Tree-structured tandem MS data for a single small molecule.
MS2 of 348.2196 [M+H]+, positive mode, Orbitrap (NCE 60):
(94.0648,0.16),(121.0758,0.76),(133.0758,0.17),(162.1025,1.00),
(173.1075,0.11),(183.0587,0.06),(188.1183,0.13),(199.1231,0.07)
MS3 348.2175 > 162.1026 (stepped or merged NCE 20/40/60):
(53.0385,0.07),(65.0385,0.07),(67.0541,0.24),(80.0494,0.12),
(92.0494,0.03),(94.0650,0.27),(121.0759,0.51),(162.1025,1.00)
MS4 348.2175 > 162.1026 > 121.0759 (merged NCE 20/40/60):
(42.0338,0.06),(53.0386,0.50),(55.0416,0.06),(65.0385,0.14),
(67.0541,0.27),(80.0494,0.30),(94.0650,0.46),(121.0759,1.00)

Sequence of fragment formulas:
C21H26N5+ -(C12H14N2)-> C9H12N3+ -(C2H3N)-> C7H9N2+
Formula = C21H25N5
Smiles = Cc1nc2c(c(N3CC(n4c(C(C)C)nc5ccccc54)C3)n1)CCC2
